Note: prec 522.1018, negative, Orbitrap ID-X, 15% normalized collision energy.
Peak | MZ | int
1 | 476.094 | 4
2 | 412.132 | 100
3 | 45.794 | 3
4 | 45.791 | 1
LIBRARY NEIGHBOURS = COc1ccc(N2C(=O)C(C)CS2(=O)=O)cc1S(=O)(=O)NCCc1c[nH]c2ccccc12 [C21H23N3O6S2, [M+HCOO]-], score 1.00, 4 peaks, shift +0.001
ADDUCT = [M+HCOO]-
FORMULA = C21H23N3O6S2
FRAGMENTS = 476.094 C21H22N3O6S2-; 412.132 C21H22N3O4S-
SMILES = CCOc1ccc(N2C(=O)CCS2(=O)=O)cc1S(=O)(=O)NCCc1c[nH]c2ccccc12
